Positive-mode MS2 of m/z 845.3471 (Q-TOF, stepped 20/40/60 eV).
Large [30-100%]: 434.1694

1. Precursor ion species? [2M+Na]+
2. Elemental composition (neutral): C22H25N3O5
